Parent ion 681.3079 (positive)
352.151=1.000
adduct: [2M+Na]+
formula: C15H19N7O2
precursor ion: C30H38N14NaO4+
instrument: Bruker timsTOF Pro 2
collision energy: 20/40/60 eV combined
ccs: 254.1
